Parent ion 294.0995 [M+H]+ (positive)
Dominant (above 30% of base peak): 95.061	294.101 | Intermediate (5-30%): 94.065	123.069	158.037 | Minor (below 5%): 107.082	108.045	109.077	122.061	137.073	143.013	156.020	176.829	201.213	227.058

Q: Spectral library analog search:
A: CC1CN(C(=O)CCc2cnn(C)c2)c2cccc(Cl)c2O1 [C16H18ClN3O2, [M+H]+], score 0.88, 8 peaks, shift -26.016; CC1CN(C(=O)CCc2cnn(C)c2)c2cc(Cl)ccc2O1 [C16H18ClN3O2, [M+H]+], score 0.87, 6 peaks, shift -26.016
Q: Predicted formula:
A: C14H16ClN3O2
Q: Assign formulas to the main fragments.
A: 158.037 C7H9ClNO+, 108.045 C6H6NO+, 95.061 C5H7N2+, 94.065 C6H8N+
Q: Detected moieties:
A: amide, methoxy, benzene ring, pyrazole, aryl chloride
Q: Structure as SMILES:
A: COc1cc(NC(=O)CCc2cnn(C)c2)ccc1Cl
Q: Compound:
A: N-(4-chloro-3-methoxyphenyl)-3-(1-methyl-1H-pyrazol-4-yl)propanamide
Q: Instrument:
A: Bruker timsTOF Pro 2
Q: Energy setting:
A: 20/40/60 eV combined
Q: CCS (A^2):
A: 252.5
